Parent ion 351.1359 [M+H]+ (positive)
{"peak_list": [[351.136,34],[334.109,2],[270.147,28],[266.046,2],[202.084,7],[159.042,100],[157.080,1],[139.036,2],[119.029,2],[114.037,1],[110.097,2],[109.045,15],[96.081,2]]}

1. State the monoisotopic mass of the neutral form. 350.1276
2. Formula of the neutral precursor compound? C15H21F3N2O2S
3. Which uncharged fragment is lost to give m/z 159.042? C7H16N2O2S
4. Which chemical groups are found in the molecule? primary amine, sulfonamide, benzene ring, piperidine, trifluoromethyl
5. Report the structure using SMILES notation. N1(S(=O)(=O)Cc2cccc(C(F)(F)F)c2)CCCC(C(C)N)C1
6. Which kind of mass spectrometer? Bruker timsTOF Pro 2
7. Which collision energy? stepped 20/40/60 eV
8. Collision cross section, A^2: 176.0
